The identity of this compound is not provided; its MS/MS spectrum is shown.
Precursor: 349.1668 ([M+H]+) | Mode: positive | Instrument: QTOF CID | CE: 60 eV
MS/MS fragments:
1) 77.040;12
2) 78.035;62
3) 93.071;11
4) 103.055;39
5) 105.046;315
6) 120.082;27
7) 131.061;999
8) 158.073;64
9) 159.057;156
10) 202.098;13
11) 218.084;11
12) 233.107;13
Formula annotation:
C20H20N4O2
Q: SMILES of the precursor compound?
c1ccc(C)c(C2C(=O)NCCN2C(=O)Cc2cn3ccccc3n2)c1
Putative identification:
4-(2-{imidazo[1,2-a]pyridin-2-yl}acetyl)-3-(2-methylphenyl)piperazin-2-one
